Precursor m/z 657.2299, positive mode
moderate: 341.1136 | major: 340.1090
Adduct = [2M+Na]+
Formula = C16H19N3O2S
Precursor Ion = C32H38N6NaO4S2+
Instrument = Bruker timsTOF Pro 2
Collision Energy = 20 eV
Ccs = 240.5
